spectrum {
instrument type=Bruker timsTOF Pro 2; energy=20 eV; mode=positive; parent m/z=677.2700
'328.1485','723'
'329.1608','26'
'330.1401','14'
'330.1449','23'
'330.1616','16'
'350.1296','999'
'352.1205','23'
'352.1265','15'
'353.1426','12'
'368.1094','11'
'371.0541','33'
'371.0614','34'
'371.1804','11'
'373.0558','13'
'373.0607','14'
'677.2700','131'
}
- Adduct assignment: [2M+Na]+
- Elemental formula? C18H21N3OS
- Which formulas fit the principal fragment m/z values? 350.1296 C18H21N3NaOS+
